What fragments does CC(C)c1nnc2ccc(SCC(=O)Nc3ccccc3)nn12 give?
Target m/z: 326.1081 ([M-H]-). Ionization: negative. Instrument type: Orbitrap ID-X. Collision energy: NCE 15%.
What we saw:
(161.082,100) C8H9N4-
(207.069,81)
(252.124,62)
(193.054,44) C8H9N4S-
(326.106,29) C16H16N5OS-
(176.093,5)
(177.077,4)
(233.048,3)
